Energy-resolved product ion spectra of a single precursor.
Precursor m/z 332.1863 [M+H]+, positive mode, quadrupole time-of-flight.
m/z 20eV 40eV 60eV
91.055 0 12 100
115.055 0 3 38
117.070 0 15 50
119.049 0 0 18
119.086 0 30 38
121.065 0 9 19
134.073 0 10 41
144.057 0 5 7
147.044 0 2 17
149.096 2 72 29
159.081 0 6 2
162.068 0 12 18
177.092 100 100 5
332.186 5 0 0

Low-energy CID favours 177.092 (C11H13O2+), whereas high-energy CID favours 91.055 (C7H7+).
Question: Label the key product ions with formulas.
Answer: 177.092 C11H13O2+, 162.068 C10H10O2+, 149.096 C10H13O+, 147.044 C9H7O2+, 134.073 C9H10O+, 121.065 C8H9O+, 119.086 C9H11+, 119.049 C8H7O+
Question: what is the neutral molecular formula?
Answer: C19H25NO4
Question: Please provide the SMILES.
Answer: COCCN(Cc1ccco1)Cc1cc(OC)cc2c1OC(C)C2
